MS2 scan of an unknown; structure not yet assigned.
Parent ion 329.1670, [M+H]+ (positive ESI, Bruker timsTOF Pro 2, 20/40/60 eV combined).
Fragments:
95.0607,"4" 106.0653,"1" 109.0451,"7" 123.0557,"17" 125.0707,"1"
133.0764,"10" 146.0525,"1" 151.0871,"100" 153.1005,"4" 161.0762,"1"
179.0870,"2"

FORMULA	C19H21FN2O2
NAME	1-[4-(3-fluorophenyl)-3-methylbutanoyl]-1,2,3,4,7,8-hexahydro-1,7-naphthyridin-8-one
SMILES	CC(CC(=O)N1CCCc2cc[nH]c(=O)c21)Cc1cccc(F)c1
